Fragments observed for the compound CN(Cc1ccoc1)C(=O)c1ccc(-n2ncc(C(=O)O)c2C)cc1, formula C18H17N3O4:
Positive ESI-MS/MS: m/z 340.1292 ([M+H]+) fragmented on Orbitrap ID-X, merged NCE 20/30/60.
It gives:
53.0386 0.19 (C4H5+), 81.0334 1.00 (C5H5O+), 94.0651 0.05 (C6H8N+), 118.0526 0.03, 155.0603 0.06 (C10H7N2+), 201.0659 0.04 (C11H9N2O2+), 229.0610 0.48 (C12H9N2O3+), 340.1291 0.18 (C18H18N3O4+)
